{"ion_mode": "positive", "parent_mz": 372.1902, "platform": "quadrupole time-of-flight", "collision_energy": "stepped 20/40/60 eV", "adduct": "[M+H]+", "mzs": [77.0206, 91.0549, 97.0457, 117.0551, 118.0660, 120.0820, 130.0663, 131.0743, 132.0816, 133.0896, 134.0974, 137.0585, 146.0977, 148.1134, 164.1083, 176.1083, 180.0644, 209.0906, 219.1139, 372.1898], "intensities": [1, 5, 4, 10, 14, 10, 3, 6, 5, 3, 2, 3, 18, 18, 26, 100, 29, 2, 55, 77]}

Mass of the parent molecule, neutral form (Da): 371.1821. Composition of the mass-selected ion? C18H25F3N3O2+. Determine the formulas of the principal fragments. 219.1139 C12H15N2O2+; 180.0644 C7H9F3NO+; 137.0585 C6H8F3+. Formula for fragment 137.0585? C6H8F3+. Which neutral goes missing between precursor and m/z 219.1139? C6H10F3N. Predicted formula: C18H24F3N3O2. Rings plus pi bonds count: 7. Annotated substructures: aniline nitrogen, urea, benzene ring, piperidine, morpholine, trifluoromethyl. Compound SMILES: C1(C(F)(F)F)CCCN(C(=O)NCc2ccccc2N2CCOCC2)C1.
